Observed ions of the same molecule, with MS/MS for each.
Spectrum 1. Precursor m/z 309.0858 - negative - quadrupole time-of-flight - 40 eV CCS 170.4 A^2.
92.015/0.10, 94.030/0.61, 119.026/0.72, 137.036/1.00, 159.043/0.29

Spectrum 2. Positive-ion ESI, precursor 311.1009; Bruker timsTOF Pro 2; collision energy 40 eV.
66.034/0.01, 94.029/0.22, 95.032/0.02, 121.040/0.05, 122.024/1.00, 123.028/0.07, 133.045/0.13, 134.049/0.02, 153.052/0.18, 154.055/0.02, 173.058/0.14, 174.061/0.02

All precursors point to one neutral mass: 310.0931 from 309.0858 as [M-H]-; 310.0936 from 311.1009 as [M+H]+.
formula	C15H13F3N2O2
fragments	from the [M-H]- precursor, 159.043 C8H6F3-, 137.036 C6H5N2O2-, 119.026 C6H3N2O-
smiles	O=C(NCCc1ccc(C(F)(F)F)cc1)c1cccnc1O
